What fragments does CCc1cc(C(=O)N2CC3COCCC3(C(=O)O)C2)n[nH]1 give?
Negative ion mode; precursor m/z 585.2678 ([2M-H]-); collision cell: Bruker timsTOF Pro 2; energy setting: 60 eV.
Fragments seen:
strong (>30%): 138.0672 [C6H8N3O-] 248.1398 [C13H18N3O2-] 292.1294 [C14H18N3O4-]
medium (5-30%): 218.1291 [C12H16N3O-]
weak (<5%): 95.0603 [C5H7N2-]
